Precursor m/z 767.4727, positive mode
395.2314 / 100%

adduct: [2M+Na]+
neutral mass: 372.2413
formula: C22H32N2O3
instrument: Bruker timsTOF Pro 2
collision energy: 40 eV
ccs: 276.4
